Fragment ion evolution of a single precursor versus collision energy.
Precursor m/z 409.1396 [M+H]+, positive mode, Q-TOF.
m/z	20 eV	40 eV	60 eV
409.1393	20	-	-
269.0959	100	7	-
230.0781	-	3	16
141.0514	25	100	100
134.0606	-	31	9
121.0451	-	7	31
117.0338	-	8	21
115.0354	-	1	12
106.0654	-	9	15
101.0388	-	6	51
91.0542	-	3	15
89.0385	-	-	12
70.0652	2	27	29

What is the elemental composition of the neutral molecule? C20H22F2N2O3S. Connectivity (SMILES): Cc1ccc(S(=O)(=O)N2CCCC2)cc1C(=O)NC(C)c1ccc(F)c(F)c1.
